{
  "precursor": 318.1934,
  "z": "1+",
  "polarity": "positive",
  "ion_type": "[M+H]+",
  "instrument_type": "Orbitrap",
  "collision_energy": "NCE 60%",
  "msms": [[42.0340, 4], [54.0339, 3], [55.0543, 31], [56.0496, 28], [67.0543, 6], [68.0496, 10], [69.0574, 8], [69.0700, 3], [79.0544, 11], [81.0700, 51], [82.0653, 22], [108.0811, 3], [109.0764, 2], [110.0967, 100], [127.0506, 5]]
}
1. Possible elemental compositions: C11H26F3N5S (+0.1 ppm), C16H23N5O2 (+3.0 ppm), C10H25F2N5O4 (-4.2 ppm); 9 CHNOPSFCl formulas within 5 ppm
2. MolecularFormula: C16H23N5O2
3. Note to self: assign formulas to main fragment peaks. 110.0967 C7H12N+, 82.0653 C5H8N+, 81.0700 C6H9+, 56.0496 C3H6N+, 55.0543 C4H7+
4. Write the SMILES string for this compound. C1CC(Oc2ncc(OC)cn2)CCN1CCn1cc(C)cn1
